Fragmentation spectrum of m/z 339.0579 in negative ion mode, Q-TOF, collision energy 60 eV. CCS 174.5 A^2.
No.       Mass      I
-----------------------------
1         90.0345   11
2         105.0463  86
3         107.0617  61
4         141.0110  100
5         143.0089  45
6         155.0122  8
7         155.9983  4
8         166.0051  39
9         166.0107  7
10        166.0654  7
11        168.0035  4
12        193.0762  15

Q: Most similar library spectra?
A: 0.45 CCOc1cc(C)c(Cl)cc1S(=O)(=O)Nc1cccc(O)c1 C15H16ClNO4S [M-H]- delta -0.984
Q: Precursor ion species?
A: [M-H]-
Q: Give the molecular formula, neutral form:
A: C15H17ClN2O3S
Q: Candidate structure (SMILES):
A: CCOc1cc(C)c(Cl)cc1S(=O)(=O)Nc1ncccc1C
Q: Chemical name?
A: 5-chloro-2-ethoxy-4-methyl-N-(3-methylpyridin-2-yl)benzene-1-sulfonamide
